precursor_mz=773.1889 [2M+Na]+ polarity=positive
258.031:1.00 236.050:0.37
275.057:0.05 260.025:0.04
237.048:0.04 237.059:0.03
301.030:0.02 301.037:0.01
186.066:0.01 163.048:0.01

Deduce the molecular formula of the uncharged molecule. C16H17N5O4S
What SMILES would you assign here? Cc1occc1-c1nnc(SCC(=O)NC(=O)NCc2ccco2)n1C
Instrument: Bruker timsTOF Pro 2
Energy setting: 60 eV
Collision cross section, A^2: 258.2
